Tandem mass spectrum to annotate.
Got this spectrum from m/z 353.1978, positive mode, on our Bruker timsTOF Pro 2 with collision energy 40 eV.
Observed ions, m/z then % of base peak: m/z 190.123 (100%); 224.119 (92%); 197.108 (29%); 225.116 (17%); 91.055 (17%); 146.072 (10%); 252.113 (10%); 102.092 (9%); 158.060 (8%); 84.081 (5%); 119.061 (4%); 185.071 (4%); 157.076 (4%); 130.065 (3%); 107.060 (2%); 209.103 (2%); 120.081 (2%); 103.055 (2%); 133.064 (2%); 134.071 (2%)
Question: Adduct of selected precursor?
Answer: [M+H]+
Question: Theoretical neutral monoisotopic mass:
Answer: 352.1899
Question: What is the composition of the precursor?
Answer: C20H25N4O2+
Question: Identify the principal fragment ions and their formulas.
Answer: 252.113 C15H14N3O+; 225.116 C13H13N4+; 224.119 C14H14N3+; 197.108 C13H13N2+; 190.123 C12H16NO+; 146.072 C8H8N3+; 102.092 C5H12NO+; 91.055 C7H7+
Question: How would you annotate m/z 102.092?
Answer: C5H12NO+
Question: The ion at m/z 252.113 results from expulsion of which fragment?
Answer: C5H11NO
Question: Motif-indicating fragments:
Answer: 91.055 = benzyl/tropylium, 84.081 = tetrahydropyridinium (piperidine type)
Question: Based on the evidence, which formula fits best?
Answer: C20H24N4O2
Question: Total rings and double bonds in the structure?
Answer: 11
Question: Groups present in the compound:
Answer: amide, alcohol, tertiary amine, benzene ring, piperidine, pyrimidine
Question: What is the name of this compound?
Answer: N-(2-cyclopropylpyrimidin-5-yl)-2-(4-hydroxypiperidin-1-yl)-2-phenylacetamide
Question: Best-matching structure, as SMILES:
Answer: O=C(Nc1cnc(C2CC2)nc1)C(c1ccccc1)N1CCC(O)CC1
